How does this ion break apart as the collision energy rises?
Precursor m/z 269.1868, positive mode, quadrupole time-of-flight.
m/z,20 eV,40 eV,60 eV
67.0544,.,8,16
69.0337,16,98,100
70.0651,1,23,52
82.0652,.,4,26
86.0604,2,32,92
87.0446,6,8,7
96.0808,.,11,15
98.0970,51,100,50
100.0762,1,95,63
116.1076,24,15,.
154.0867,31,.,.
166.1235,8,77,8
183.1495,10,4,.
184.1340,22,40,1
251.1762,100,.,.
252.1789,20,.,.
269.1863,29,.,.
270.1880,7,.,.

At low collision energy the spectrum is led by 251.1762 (C14H23N2O2+); at high energy, 69.0337 (C4H5O+) takes over.
{"adduct": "[M+H]+", "fragments": "251.1762 C14H23N2O2+, 184.1340 C10H18NO2+, 166.1235 C10H16NO+, 154.0867 C8H12NO2+, 116.1076 C6H14NO+, 100.0762 C5H10NO+, 98.0970 C6H12N+, 96.0808 C6H10N+", "formula": "C14H24N2O3", "smiles": "CN(CC1(O)CCC1)C(=O)CCCNC(=O)C1CC1"}
